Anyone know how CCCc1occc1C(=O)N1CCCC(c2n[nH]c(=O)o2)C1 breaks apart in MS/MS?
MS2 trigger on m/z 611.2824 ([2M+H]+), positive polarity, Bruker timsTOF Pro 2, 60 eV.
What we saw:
BEGIN PEAKS
109.066, 31
137.060, 100
137.983, 7
200.120, 4
END PEAKS
Collision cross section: 223.3
